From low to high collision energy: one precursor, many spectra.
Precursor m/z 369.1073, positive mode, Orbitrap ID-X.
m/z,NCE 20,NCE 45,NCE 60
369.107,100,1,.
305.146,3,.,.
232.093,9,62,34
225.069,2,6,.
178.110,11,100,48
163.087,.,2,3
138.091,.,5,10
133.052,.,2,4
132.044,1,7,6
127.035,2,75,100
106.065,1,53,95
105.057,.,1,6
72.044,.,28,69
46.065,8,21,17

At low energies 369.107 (C17H19F2N2O3S+) dominates the spectrum; 127.035 (C7H5F2+) does so at high energies.
adduct	[M+H]+
fragments	178.110 C10H14N2O+; 127.035 C7H5F2+; 106.065 C7H8N+; 72.044 C3H6NO+; 46.065 C2H8N+
formula	C17H18F2N2O3S
smiles	CN(C)C(=O)Cc1ccc(NS(=O)(=O)Cc2cc(F)cc(F)c2)cc1
